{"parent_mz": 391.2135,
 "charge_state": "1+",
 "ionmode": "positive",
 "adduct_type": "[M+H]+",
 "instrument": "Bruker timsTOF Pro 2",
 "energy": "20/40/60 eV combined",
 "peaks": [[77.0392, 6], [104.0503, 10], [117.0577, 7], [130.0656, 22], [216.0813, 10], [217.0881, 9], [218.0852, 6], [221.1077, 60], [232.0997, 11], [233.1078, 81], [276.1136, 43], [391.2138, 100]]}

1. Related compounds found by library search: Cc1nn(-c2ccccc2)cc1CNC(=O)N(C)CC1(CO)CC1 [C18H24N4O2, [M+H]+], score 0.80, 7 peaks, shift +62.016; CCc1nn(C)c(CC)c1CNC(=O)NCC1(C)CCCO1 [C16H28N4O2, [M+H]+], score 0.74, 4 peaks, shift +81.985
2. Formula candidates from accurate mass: C23H26N4O2 (+1.7 ppm), C18H34F4S2 (+6.2 ppm), C12H32ClFN8OS (-7.7 ppm); 77 CHNOPSFCl formulas within 10 ppm
3. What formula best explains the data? C23H26N4O2
4. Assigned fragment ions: 276.1136 C17H14N3O+, 233.1078 C16H13N2+, 221.1077 C15H13N2+
5. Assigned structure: O=C(NCc1cn(-c2ccccc2)nc1-c1ccccc1)NC1CCC(O)CC1
